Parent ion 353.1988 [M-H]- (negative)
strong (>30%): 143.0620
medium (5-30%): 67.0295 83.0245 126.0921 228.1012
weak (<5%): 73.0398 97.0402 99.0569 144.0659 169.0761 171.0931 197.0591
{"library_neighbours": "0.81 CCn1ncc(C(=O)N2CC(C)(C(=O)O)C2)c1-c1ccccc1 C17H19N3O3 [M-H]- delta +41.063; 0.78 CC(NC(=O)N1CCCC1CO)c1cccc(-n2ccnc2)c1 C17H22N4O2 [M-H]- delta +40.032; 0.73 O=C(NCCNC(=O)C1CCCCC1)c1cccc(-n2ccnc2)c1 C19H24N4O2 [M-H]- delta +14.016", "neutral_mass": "354.2056", "formula": "C20H26N4O2", "smiles": "C1CCCC(C(=O)NCC(=O)NC(C)c2ccc(-n3ccnc3)cc2)C1", "instrument": "Bruker timsTOF Pro 2", "collision_energy": "60 eV", "ccs": "200.6"}
